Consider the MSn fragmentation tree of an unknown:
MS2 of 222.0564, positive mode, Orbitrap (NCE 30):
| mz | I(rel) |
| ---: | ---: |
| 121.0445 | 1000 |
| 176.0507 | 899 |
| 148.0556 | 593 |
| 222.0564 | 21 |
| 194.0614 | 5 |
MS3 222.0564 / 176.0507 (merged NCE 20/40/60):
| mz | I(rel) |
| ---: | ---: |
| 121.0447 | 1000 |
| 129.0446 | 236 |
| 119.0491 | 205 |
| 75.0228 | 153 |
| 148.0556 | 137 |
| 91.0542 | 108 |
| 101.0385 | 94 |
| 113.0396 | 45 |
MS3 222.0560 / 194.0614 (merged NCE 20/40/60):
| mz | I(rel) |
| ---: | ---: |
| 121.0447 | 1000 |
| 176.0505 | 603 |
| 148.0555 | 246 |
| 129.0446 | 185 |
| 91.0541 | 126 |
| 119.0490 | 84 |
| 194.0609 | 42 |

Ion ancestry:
C11H9FNO3+, minus CH2O2 gives C10H7FNO+
C11H9FNO3+, minus CO gives C10H9FNO2+
Question: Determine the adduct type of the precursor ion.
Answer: [M+H]+
Question: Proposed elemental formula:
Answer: C11H8FNO3
Question: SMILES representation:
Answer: c1oc(-c2ccc(F)cc2)nc1CC(=O)O
